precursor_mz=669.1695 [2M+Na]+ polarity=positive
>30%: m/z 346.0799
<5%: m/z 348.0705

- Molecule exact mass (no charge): 323.0904
- Molecular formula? C15H15F2N3OS
- MS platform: Bruker timsTOF Pro 2
- CE: 20 eV
- CCS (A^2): 234.5
